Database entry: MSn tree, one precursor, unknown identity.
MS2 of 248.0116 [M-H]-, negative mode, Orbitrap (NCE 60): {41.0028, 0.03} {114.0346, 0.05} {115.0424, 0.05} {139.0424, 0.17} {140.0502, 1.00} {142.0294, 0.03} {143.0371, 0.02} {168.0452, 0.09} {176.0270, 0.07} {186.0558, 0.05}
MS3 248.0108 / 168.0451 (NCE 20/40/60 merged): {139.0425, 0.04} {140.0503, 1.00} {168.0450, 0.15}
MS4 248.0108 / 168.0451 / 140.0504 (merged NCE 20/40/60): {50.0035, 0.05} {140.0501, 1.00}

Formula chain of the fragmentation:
C12H7ClNO3-, minus CHClO2 gives C11H6NO-, minus CO gives C10H6N-
What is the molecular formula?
C12H8ClNO3
What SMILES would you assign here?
c1(-n2cc(C(=O)O)ccc2=O)cccc(Cl)c1
What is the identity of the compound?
1-(3-chlorophenyl)-6-oxo-1,6-dihydropyridine-3-carboxylic acid
